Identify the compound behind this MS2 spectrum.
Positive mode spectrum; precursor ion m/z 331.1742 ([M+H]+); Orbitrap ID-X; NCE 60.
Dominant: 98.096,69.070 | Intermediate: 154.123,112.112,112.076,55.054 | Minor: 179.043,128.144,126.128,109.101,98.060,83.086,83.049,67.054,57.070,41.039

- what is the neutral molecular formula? C15H21F3N4O
- SMILES: CC1CCN(C(=O)NCc2nccc(C(F)(F)F)n2)CC1(C)C
